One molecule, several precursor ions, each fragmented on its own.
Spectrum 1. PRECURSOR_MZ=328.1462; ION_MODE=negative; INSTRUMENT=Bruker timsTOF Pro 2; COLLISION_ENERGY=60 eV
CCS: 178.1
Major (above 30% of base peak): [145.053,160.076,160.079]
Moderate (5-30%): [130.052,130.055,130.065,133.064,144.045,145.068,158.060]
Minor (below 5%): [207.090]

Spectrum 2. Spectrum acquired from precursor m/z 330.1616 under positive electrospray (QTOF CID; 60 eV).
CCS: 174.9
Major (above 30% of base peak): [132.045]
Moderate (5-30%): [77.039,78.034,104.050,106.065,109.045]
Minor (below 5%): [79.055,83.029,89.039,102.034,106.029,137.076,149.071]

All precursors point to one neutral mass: 329.1535 from 328.1462 as [M-H]-; 329.1543 from 330.1616 as [M+H]+.
{"formula": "C18H20FN3O2", "fragments": "from the [M-H]- precursor, 160.076 C10H10NO-; 158.060 C10H8NO-; 145.053 C9H7NO-; 133.064 C9H9O-; 130.065 C9H8N-", "name": "N-{[3-(carbamoylamino)phenyl]methyl}-2-(2-fluorophenyl)-2-methylpropanamide", "smiles": "CC(C)(C(=O)NCc1cccc(NC(N)=O)c1)c1ccccc1F"}
